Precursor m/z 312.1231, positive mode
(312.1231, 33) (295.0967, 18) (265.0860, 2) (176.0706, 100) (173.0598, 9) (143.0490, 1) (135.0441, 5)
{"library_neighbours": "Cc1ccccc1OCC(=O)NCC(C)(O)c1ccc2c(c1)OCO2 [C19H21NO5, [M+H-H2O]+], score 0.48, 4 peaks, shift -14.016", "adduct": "[M+H]+", "formula": "C18H17NO4", "fragments": "295.0967 C18H15O4+; 176.0706 C10H10NO2+; 173.0598 C11H9O2+", "diagnostic_ions": "135.0441 = methylenedioxybenzyl or methoxybenzoyl", "smiles": "c1cc2c(cc1CC1NCCc3cc4c(cc31)OCO4)OCO2", "instrument": "Orbitrap ID-X", "collision_energy": "20% (normalized)"}
